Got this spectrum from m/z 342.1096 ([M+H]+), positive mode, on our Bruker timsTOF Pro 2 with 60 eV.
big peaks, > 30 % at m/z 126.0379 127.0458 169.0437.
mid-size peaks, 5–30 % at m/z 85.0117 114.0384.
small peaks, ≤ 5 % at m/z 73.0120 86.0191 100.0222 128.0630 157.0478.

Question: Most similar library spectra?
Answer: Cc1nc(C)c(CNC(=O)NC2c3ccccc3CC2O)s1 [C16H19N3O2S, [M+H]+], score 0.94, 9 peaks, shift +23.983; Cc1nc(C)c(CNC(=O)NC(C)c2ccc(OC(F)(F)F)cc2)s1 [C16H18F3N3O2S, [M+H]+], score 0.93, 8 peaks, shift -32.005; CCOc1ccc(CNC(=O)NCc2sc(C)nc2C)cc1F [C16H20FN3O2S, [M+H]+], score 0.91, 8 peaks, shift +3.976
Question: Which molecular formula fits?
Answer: C15H17F2N3O2S
Question: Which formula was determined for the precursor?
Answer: C15H18F2N3O2S+
Question: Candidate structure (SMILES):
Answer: Cc1nc(C)c(CNC(=O)NCc2cccc(OC(F)F)c2)s1
